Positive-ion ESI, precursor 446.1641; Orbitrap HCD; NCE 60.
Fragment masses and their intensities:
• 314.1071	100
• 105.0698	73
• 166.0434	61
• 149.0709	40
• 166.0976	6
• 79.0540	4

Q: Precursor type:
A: [M+H]+
Q: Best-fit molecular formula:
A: C24H23N5O2S
Q: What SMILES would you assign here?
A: Cc1cccc(CC(=O)Nc2cc(-c3cccs3)nn2-c2nc(=O)c3c([nH]2)CCCC3)c1
